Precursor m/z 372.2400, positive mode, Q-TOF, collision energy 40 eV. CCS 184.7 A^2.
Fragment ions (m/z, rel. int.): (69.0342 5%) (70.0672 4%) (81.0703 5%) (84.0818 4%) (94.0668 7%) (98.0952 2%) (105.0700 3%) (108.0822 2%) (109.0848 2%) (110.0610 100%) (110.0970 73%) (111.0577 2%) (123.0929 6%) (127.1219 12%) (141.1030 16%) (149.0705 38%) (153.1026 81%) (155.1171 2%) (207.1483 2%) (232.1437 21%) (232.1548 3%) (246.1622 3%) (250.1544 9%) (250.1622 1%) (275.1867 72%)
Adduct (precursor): [M+H]+. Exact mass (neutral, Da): 371.2321. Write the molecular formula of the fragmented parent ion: C20H30N5O2+. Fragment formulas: 275.1867 C15H23N4O+; 232.1437 C13H18N3O+; 153.1026 C8H13N2O+; 149.0705 C8H9N2O+; 141.1030 C7H13N2O+; 127.1219 C7H15N2+; 110.0970 C7H12N+; 110.0610 C6H8NO+. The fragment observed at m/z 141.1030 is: C7H13N2O+. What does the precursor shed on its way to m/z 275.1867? C5H7NO. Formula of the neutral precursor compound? C20H29N5O2. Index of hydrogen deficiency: 9. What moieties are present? tertiary amine; urea; pyridine; piperidine. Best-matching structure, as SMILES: Cc1cnccc1CNC(=O)NCC1CCN(Cc2nc(C)c(C)o2)CC1.
